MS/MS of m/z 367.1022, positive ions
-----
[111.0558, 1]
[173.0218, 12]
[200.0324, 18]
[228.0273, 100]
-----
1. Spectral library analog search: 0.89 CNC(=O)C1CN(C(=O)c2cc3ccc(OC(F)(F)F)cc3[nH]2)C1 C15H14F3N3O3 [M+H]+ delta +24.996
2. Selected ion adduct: [M+H]+
3. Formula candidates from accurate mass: C19H21ClFO2P (-0.7 ppm), C16H13F3N4O3 (+2.6 ppm), C16H16F2N4O2S (-3.5 ppm); 141 CHNOPSFCl formulas within 10 ppm
4. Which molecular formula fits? C16H13F3N4O3
5. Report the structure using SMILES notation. N(Cc1nnc(C2CC2)o1)C(=O)c1cc2ccc(OC(F)(F)F)cc2[nH]1
6. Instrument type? Bruker timsTOF Pro 2
7. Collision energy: 40 eV
8. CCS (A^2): 187.7
